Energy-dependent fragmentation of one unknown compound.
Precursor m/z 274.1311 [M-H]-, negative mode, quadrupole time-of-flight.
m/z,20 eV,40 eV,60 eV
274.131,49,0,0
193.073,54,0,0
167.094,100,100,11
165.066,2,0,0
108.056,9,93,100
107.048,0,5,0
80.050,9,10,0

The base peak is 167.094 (C7H11N4O-) when the collision energy is low and 108.056 (C5H6N3-) when it is high.
Q: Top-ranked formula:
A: C13H17N5O2
Q: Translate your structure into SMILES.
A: Cc1[nH]ccc1C(=O)NCC1CCC(c2ncn[nH]2)O1
